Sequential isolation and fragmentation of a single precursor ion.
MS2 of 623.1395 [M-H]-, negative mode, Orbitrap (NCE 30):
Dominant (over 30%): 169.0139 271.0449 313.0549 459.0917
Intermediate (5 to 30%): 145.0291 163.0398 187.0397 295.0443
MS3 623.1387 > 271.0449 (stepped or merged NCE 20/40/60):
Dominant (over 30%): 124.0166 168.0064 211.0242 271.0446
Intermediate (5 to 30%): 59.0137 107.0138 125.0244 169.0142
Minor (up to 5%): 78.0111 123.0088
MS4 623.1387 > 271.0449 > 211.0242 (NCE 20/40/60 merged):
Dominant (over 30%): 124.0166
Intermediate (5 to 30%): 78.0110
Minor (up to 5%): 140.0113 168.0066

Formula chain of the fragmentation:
C31H27O14- -(C20H16O6)-> C11H11O8- -(C2H4O2)-> C9H7O6-
formula: C31H28O14
smiles: O=C(C=Cc1ccc(O)cc1)OC1C(OC(=O)c2cc(O)c(O)c(O)c2)OC(COC(=O)C=Cc2ccc(O)cc2)C(O)C1O
